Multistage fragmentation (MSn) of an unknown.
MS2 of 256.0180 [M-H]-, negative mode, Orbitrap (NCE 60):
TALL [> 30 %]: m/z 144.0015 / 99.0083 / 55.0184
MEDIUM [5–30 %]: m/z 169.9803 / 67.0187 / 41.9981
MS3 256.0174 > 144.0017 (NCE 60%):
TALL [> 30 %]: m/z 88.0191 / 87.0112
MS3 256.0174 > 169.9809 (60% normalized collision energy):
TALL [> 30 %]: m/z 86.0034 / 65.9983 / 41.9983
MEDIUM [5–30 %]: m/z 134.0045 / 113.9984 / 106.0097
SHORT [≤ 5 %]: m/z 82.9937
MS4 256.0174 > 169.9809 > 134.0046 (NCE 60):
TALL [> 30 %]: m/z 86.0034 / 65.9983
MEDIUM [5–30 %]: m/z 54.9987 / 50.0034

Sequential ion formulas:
C11H8ClFNO3- -(C5H4O3)-> C6H4ClFN-
C11H8ClFNO3- -(C4H6O2)-> C7H2ClFNO- -(ClH)-> C7HFNO-
State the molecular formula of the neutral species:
C11H9ClFNO3
Structure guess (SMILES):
O=C(O)C1CC(=O)N(c2ccc(Cl)c(F)c2)C1
Putative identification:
1-(4-chloro-3-fluorophenyl)-5-oxopyrrolidine-3-carboxylic acid
